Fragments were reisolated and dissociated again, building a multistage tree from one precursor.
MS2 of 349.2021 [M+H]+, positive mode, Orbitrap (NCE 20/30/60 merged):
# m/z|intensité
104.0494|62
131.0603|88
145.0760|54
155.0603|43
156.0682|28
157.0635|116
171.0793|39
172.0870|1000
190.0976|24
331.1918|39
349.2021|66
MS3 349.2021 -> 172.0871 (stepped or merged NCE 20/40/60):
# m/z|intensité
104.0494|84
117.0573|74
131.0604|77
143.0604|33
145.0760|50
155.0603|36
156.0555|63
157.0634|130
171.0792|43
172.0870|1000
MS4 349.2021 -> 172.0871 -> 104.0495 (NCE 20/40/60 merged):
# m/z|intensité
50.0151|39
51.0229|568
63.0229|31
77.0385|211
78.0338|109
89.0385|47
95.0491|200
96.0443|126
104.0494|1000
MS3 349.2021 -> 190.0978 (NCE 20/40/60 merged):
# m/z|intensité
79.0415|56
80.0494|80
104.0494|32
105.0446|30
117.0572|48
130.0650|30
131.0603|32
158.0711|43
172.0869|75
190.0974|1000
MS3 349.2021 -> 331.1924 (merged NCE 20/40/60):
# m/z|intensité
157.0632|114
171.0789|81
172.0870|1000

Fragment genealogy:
C21H25N4O+ -(C11H15NO)-> C10H10N3+ -(C3H4N2)-> C7H6N+
C21H25N4O+ -(H2O)-> C21H23N4+
formula: C21H24N4O
smiles: Cn1cc(CNCC2(O)CCCc3ccccc32)c(-c2ccncc2)n1
